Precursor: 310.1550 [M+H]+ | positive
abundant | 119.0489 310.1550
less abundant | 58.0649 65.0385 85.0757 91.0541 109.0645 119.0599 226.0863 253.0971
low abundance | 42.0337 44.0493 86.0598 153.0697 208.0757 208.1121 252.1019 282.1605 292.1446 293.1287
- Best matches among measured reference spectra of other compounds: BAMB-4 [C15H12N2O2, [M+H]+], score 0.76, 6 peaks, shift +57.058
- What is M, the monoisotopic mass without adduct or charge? 309.1477
- Formula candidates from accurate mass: C18H19N3O2 (0.0 ppm), C9H21FN7O2P (-0.4 ppm), C8H17F2N9O2 (+1.3 ppm), C13H20ClN7 (+2.8 ppm); 14 CHNOPSFCl formulas within 5 ppm
- Which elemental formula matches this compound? C18H19N3O2
- Top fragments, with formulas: 91.0541 C7H7+, 85.0757 C4H9N2+, 65.0385 C5H5+
- Give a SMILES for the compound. Cc1ccc(-c2cc(N3CCN(C)CC3)c(C#N)c(=O)o2)cc1
- MS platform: Orbitrap ID-X, MSn scans merged into one pseudo-MS2
- Which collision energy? stepped or merged NCE 20/30/40/60
